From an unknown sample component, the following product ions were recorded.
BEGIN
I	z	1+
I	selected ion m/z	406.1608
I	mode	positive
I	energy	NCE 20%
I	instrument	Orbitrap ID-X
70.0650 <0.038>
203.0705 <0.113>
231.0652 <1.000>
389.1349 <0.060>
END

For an [M+H]+ ion, the uncharged species has mass 406.1608 - 1.0073 = 405.1535 Da.
66 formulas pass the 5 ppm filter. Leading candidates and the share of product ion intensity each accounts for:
C19H23N3O7 -0.2 ppm, 100%
C11H25ClFN7O6 -0.9 ppm, 100%
C11H27N5O9S +1.4 ppm, 100%
C12H23N9O5S -1.9 ppm, 100%
C18H21F2N7S -3.0 ppm, 100%
Equal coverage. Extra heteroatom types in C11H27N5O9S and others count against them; C19H23N3O7 stands (-0.2 ppm, RDBE 10).
Explained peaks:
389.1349 C19H21N2O7+, loss of ammonia (H3N)
231.0652 C13H11O4+, loss of C6H13N3O3
203.0705 C12H11O3+, loss of C7H13N3O4
70.0650 C4H8N+, loss of C15H16N2O7
Q: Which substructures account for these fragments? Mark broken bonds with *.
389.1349 *C(=O)NCCCC(NC(=O)Cc1c(C)c2c(O)cc(C)cc2oc1=O)C(=O)O
231.0652 *C(=O)Cc1c(C)c2c(O)cc(C)cc2oc1=O
203.0705 *Cc1c(C)c2c(O)cc(C)cc2oc1=O
Identified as EiM07-28518 (C19H23N3O7); SMILES: c1(O)cc(C)cc2oc(=O)c(CC(=O)NC(CCCNC(N)=O)C(=O)O)c(C)c12
What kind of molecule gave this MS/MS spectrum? Amino acids, peptides, and analogues
